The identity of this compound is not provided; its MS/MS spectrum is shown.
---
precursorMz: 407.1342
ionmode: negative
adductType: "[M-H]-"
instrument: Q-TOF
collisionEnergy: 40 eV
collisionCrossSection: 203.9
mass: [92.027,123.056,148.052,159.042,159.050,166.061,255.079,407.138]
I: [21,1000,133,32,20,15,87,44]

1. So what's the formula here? C19H19F3N4O3
2. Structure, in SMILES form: CCn1nc(C(=O)NC2CC(=O)N(Cc3ccccc3C(F)(F)F)C2)ccc1=O
